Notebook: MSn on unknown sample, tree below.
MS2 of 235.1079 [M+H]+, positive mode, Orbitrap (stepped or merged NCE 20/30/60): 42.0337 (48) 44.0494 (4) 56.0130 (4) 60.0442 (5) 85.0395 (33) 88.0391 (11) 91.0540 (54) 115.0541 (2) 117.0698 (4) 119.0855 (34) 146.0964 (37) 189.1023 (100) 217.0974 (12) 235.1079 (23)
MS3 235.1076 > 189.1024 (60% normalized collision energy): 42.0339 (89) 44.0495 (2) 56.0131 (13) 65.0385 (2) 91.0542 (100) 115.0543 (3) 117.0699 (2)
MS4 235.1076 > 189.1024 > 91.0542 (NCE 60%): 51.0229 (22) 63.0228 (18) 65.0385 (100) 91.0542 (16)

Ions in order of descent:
C12H15N2O3+ -(CH2O2)-> C11H13N2O+ -(C4H6N2O)-> C7H7+
FORMULA	C12H14N2O3
SMILES	C(C(=O)O)N1CCC(c2ccccc2)NC1=O
NAME	2-(2-oxo-4-phenyl-1,3-diazinan-1-yl)acetic acid
